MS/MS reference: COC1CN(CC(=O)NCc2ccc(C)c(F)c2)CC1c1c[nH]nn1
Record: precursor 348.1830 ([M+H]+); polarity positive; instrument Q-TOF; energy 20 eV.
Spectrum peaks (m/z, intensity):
80.050 = 22 / 108.069 = 34 / 112.077 = 68 C6H10NO+ / 121.077 = 40 /
123.061 = 57 C8H8F+ / 165.091 = 26 / 181.109 = 494 / 288.151 = 59 /
303.151 = 53 / 316.157 = 26 C16H19FN5O+ / 348.183 = 1000 C17H23FN5O2+
Ion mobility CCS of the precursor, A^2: 190.6
